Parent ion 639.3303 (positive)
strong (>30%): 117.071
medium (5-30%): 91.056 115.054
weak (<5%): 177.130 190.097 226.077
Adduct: [2M+H]+
Formula: C18H25NO2S
Rdbe: 7
Groups: amide; benzene ring
Smiles: CC(C(=O)NC1CCCCC1)S(=O)CC=Cc1ccccc1
Instrument: Bruker timsTOF Pro 2
Collision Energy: 60 eV
